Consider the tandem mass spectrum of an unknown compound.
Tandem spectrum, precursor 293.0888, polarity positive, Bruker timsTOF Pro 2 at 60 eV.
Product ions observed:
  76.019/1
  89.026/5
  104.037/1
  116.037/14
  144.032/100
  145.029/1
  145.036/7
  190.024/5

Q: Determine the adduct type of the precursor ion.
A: [M+H]+
Q: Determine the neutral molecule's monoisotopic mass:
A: 292.0808
Q: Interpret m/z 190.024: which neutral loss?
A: C4H9NO2
Q: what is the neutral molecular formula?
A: C12H12N4O5
Q: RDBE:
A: 9
Q: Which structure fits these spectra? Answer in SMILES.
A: c1(C(=O)NC(C)CC(=O)O)n[nH]c2ccc([N+](=O)[O-])cc12
Q: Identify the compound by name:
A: 3-[(5-nitro-1H-indazol-3-yl)formamido]butanoic acid
